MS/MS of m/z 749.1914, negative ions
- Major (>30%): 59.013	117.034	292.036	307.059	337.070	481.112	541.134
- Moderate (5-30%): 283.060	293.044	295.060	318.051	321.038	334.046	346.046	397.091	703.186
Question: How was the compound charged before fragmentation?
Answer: [M+HCOO]-
Question: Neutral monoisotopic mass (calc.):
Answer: 704.1952
Question: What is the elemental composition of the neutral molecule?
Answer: C33H36O17
Question: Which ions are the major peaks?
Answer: 481.112 C25H21O10-; 117.034 C8H5O-; 59.013 C2H3O2-
Question: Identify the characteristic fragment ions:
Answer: 59.013 = acetate or sugar cross-ring ion
Question: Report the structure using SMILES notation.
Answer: COc1c(C2OCC(OC(C)=O)C(OC(C)=O)C2OC(C)=O)c(O)cc2oc(-c3ccc(OC4OC(CO)C(O)C(O)C4O)cc3)cc(=O)c12
Question: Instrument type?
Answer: Orbitrap ID-X, MSn scans merged into one pseudo-MS2
Question: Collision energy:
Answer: merged NCE 15/20/40/60
